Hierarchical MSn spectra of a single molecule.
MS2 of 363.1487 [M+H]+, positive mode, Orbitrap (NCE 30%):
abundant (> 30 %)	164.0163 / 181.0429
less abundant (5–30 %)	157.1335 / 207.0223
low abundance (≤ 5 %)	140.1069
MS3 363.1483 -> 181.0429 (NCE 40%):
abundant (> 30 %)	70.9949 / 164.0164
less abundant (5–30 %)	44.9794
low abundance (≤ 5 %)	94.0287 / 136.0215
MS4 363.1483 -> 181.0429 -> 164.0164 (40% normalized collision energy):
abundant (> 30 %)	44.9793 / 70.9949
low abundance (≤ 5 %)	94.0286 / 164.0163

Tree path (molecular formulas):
C17H23N4O3S+ -(C9H14N2O2)-> C8H9N2OS+ -(H3N)-> C8H6NOS+
Q: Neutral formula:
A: C17H22N4O3S
Q: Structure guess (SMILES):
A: CC(=O)N1CCC(CNC(=O)NCc2csc(-c3ccco3)n2)CC1
